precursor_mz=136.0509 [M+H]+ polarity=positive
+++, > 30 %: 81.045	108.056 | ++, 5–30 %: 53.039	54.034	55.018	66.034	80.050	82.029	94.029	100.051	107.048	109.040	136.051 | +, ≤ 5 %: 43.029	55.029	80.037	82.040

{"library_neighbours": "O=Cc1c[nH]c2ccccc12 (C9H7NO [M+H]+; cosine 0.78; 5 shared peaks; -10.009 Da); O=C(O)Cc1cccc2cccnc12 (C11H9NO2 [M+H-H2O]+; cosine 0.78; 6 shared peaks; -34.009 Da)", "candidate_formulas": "C6H5N3O (+2.7 ppm)", "formula": "C6H5N3O", "precursor_ion": "C6H6N3O+", "fragments": "108.056 C5H6N3+; 107.048 C5H5N3+", "class": "Azoles", "name": "3-(furan-2-yl)-1H-1,2,4-triazole", "smiles": "c1coc(-c2ncn[nH]2)c1", "instrument": "Orbitrap ID-X", "collision_energy": "45% (normalized)"}
